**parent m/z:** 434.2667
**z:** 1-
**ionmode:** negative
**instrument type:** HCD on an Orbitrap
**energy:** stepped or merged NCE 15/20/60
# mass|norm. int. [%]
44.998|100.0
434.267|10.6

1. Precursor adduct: [M+HCOO]-
2. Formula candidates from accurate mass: C19H36FN3O4 (-1.3 ppm), C22H35N3O3 (+1.7 ppm), C20H40NO4P (-2.6 ppm), C17H36ClN7O (+3.9 ppm), C16H36N7O2P (+4.3 ppm); 10 CHNOPSFCl formulas within 5 ppm
3. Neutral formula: C22H35N3O3
4. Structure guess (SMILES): CC1CC(CNC(=O)NCC2CCN(CC(O)c3ccccc3)CC2)CCO1
